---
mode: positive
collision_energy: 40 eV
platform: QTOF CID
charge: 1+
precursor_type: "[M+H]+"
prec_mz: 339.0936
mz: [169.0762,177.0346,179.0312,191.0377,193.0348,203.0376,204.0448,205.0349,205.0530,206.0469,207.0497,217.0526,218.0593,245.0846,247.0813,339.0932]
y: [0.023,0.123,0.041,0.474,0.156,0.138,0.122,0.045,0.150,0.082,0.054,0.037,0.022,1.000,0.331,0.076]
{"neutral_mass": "338.0856", "precursor_ion": "C16H20ClN2O2S+", "fragments": "245.0846 C14H14ClN2+, 205.0530 C11H10ClN2+, 191.0377 C10H8ClN2+", "formula": "C16H19ClN2O2S", "groups": "aniline nitrogen, benzene ring, pyridine, piperidine, aryl chloride", "name": "6-chloro-4-[4-(ethanesulfonyl)piperidin-1-yl]quinoline", "smiles": "c1(Cl)ccc2nccc(N3CCC(S(=O)(=O)CC)CC3)c2c1"}
